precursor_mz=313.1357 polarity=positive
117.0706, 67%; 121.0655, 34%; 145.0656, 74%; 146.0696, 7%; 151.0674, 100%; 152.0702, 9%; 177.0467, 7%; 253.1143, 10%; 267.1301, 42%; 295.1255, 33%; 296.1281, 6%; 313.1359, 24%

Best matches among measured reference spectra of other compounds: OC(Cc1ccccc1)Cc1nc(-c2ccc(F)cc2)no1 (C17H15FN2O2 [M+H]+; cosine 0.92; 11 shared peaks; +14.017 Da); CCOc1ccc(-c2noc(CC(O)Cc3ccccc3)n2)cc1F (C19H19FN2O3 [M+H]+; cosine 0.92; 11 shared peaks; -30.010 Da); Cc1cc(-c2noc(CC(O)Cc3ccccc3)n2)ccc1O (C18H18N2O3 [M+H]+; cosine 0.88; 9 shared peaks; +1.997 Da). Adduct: [M+H]+. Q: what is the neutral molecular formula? C18H17FN2O2. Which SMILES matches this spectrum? Cc1ccc(-c2noc(CC(O)Cc3ccccc3)n2)c(F)c1. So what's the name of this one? 1-[3-(2-fluoro-4-methylphenyl)-1,2,4-oxadiazol-5-yl]-3-phenylpropan-2-ol. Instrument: Bruker timsTOF Pro 2. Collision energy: 20 eV. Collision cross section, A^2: 166.5.
